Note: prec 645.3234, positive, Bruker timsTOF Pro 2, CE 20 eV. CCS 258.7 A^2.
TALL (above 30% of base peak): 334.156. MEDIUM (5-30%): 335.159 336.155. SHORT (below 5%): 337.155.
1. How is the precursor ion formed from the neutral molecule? [2M+Na]+
2. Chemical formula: C15H25N3O2S
3. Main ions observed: 334.156 C15H25N3NaO2S+
4. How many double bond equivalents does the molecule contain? 5
